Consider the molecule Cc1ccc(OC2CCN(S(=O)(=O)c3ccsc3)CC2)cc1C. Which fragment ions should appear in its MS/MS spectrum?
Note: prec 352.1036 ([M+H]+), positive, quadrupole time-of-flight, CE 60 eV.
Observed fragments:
HIGH, above 30% of base peak: 82.9955 [C4H3S+] 84.0813 [C5H10N+] 98.9905 146.9573 [C4H3O2S2+] | MID, 5-30%: 76.9520 82.0656 [C5H8N+] 107.0497 [C7H7O+] 122.0731 [C8H10O+] | LOW, below 5%: 68.0506 [C4H6N+] 105.0704 [C8H9+] 118.9626 [C3H3OS2+] 121.0648 [C8H9O+]
Collision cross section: 184.3
